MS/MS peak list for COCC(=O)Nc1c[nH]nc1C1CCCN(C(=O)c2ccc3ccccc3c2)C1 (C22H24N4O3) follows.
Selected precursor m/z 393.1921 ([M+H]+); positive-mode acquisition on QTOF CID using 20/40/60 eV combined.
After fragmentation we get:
>30%: 155.0500 [C11H7O+] / 127.0549 [C10H7+] / 393.1926 [C22H25N4O3+]
5-30%: 221.1403 [C11H17N4O+]
<5%: 189.1141 [C10H13N4+]
